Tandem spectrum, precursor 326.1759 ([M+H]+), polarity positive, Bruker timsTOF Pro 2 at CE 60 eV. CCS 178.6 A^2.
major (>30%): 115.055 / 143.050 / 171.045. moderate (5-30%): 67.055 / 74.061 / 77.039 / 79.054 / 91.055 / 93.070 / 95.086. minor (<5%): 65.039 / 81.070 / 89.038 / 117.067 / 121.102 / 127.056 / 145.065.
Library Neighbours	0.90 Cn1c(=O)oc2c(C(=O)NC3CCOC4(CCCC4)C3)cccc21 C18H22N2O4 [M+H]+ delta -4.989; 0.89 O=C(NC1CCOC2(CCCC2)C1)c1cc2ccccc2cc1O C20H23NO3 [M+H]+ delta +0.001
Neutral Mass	325.1678
Candidate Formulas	C20H23NO3 (+2.6 ppm), C10H21F2N7O3 (+3.8 ppm), C15H32ClNS2 (+6.6 ppm); 29 CHNOPSFCl formulas within 10 ppm
Formula	C20H23NO3
Fragments	171.045 C11H7O2+, 143.050 C10H7O+, 115.055 C9H7+, 95.086 C7H11+, 93.070 C7H9+, 91.055 C7H7+, 79.054 C6H7+, 77.039 C6H5+
Diagnostic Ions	77.039 = phenyl
Groups	amide; phenol; benzene ring
Smiles	O=C(NC1CCOC2(CCCC2)C1)c1ccc2ccccc2c1O
